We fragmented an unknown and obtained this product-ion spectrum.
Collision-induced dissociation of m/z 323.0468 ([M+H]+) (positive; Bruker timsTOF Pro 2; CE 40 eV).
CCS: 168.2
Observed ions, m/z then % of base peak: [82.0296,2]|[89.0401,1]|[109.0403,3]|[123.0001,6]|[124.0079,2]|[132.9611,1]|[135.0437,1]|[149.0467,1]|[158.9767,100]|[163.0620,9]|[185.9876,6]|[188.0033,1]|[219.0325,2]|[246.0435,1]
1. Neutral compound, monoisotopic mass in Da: 322.0388
2. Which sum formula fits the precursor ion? C14H13Cl2N4O+
3. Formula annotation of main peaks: 185.9876 C8H6Cl2N+, 163.0620 C7H7N4O+, 158.9767 C7H5Cl2+
4. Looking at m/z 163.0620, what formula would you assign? C7H7N4O+
5. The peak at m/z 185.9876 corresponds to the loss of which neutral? C6H7N3O
6. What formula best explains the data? C14H12Cl2N4O
7. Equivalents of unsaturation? 10
8. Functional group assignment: aniline nitrogen; benzene ring; pyrimidine; aryl chloride
9. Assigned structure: Cc1noc2ncnc(N(C)Cc3cccc(Cl)c3Cl)c12
